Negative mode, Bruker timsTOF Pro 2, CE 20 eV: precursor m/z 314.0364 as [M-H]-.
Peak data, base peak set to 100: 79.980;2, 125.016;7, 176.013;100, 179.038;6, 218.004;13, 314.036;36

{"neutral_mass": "315.0444", "formula": "C12H14ClN3O3S", "precursor_ion": "C12H13ClN3O3S-", "fragments": "218.004 C8H9ClNO2S-, 176.013 C4H6N3O3S-, 125.016 C7H6Cl-", "smiles": "Cc1onc(N)c1S(=O)(=O)NCCc1cccc(Cl)c1", "name": "3-amino-N-[2-(3-chlorophenyl)ethyl]-5-methyl-1,2-oxazole-4-sulfonamide"}
